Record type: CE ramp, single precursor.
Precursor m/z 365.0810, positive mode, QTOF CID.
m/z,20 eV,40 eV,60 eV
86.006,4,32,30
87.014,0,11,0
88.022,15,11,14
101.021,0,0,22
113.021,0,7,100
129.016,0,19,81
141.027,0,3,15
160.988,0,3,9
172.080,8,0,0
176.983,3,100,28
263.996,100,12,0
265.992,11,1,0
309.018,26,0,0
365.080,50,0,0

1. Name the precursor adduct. [M+H]+
2. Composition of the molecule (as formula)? C14H18F2N2O3S2
3. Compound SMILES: CCC(C)NC(=O)C1CSCN1S(=O)(=O)c1ccc(F)cc1F
